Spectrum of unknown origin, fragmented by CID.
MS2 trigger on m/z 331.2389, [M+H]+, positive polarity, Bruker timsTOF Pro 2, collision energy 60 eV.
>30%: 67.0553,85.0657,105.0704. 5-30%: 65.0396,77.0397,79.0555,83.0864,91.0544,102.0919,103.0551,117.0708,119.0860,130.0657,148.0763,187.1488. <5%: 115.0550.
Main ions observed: 119.0860 C9H11+; 105.0704 C8H9+; 103.0551 C8H7+; 102.0919 C5H12NO+; 85.0657 C5H9O+; 83.0864 C6H11+; 79.0555 C6H7+; 67.0553 C5H7+. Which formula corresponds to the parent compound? C20H30N2O2. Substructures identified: urea; benzene ring. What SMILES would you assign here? O=C(NCCc1ccc(C2CCCCC2)cc1)NC1CCOCC1.
